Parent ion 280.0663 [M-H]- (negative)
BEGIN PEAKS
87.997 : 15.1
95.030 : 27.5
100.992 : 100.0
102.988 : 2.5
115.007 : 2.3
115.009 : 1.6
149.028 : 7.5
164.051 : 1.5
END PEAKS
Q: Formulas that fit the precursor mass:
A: C14H11N5S (+0.2 ppm), C10H16FNO5S (+0.9 ppm), C13H13ClFN3O (+1.6 ppm); 33 CHNOPSFCl formulas within 10 ppm
Q: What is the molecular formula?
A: C13H13ClFN3O
Q: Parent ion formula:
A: C13H12ClFN3O-
Q: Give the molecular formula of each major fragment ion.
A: 95.030 C6H4F-
Q: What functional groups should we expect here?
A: amide, benzene ring, pyrazole, aryl fluoride, aryl chloride
Q: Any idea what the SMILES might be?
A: c1cc(F)ccc1C(C)NC(=O)Cn1cc(Cl)cn1
Q: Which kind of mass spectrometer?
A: Bruker timsTOF Pro 2
Q: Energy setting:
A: 40 eV
Q: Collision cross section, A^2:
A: 163.9
